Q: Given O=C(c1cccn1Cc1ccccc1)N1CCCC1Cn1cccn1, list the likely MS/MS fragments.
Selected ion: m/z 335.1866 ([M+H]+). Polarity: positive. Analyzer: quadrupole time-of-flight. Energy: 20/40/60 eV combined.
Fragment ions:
DOMINANT (above 30% of base peak) | 91.055 / 184.077
INTERMEDIATE (5-30%) | 167.073 / 178.098 / 267.150 / 335.188
MINOR (below 5%) | 166.066 / 183.069
Collision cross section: 172.3
